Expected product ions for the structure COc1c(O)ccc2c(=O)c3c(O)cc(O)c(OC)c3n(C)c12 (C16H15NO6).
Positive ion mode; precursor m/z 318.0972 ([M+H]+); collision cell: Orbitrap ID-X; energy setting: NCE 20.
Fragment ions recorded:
303.075 11% <C15H13NO6+>
318.098 100% <C16H16NO6+>
